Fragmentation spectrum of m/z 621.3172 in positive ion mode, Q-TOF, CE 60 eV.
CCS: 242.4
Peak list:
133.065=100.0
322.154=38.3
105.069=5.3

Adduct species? [2M+Na]+
Neutral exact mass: 299.1634
Determine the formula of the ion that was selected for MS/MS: C34H42N6NaO4+
Fragment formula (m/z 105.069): C8H9+
Top-ranked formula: C17H21N3O2
Unsaturation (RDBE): 9
Elucidated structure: CCc1ccccc1C(=O)N1CCCCCC1c1ncon1
What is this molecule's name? 1-(2-ethylbenzoyl)-2-(1,2,4-oxadiazol-3-yl)azepane
